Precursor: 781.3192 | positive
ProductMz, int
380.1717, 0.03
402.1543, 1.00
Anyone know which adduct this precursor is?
[2M+Na]+
Neutral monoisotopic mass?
379.1644
Which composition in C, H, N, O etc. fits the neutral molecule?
C20H21N5O3
Which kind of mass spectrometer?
Bruker timsTOF Pro 2
CE:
20 eV
CCS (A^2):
270.2
